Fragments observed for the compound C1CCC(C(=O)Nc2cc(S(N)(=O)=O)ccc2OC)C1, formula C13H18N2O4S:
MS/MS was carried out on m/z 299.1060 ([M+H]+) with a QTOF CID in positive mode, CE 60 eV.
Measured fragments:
strong (>30%): 93.0577 [C6H7N+] 92.0501 [C6H6N+] 77.0392 [C6H5+] 69.0704 [C5H9+]
medium (5-30%): 162.0554 [C9H8NO2+] 147.0675 [C9H9NO+] 146.0600 [C9H8NO+] 134.0609 [C8H8NO+] 130.0656 [C9H8N+] 122.0607 [C7H8NO+] 122.0235 118.0651 [C8H8N+] 107.0370 95.0498 [C6H7O+] 94.0656 [C6H8N+] 90.0342 [C6H4N+] 80.0262 [C5H4O+] 79.0420 [C5H5N+] 67.0547 [C5H7+] 65.0391 [C5H5+]
Ion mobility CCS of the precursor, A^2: 174.1
